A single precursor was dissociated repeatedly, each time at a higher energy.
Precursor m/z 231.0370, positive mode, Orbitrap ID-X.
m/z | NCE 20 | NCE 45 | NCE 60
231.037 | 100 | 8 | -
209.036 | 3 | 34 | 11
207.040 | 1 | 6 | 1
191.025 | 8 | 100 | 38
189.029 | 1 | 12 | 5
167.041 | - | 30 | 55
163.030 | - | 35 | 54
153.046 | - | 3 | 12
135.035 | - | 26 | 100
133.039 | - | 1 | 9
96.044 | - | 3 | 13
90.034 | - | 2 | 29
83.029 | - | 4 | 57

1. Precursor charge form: [M+H]+
2. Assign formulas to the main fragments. 191.025 C9H4FN2O2+; 167.041 C8H5F2N2+; 163.030 C8H4FN2O+
3. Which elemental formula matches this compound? C9H5F3N2O2
4. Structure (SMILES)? O=C(O)c1c(C(F)(F)F)nc2ccccn12
5. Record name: 2-(trifluoromethyl)imidazo[1,2-a]pyridine-3-carboxylic acid
